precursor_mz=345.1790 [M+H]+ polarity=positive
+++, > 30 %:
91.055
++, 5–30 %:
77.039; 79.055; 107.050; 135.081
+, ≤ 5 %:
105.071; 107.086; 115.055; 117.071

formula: C17H23F3N2O2
fragments: 115.055 C9H7+; 91.055 C7H7+
diagnostic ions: 91.055 = benzyl/tropylium
smiles: CCOc1ccccc1CNC1CCC(C(F)(F)F)N(C(C)=O)C1
name: 1-(5-{[(2-ethoxyphenyl)methyl]amino}-2-(trifluoromethyl)piperidin-1-yl)ethan-1-one
instrument: Bruker timsTOF Pro 2
collision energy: 60 eV
ccs: 176.9
